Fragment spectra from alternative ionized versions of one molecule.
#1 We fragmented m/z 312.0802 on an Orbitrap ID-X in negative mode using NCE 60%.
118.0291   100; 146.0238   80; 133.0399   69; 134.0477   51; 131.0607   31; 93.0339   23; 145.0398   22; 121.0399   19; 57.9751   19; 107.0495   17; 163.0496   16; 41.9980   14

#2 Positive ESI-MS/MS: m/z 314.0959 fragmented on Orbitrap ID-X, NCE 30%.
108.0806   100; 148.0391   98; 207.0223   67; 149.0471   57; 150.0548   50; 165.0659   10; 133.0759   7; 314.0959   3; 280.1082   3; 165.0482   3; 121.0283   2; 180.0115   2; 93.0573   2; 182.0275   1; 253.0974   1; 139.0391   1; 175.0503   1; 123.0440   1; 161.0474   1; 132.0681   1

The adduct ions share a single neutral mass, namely 313.0875 from 312.0802 as [M-H]-; 313.0886 from 314.0959 as [M+H]+.
Formula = C16H15N3O2S
Fragments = from the [M-H]- precursor, 146.0238 C8H4NO2-, 134.0477 C7H6N2O-, 133.0399 C7H5N2O-, 131.0607 C8H7N2-, 118.0291 C7H4NO-
Smiles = Cc1cccc(NC(=S)NN=Cc2ccc3c(c2)OCO3)c1
